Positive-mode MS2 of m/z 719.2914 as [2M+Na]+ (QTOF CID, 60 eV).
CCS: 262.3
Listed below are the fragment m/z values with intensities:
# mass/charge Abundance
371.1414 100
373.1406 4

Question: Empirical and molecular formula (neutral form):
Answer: C18H24N2O3S
Question: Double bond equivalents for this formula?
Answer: 8
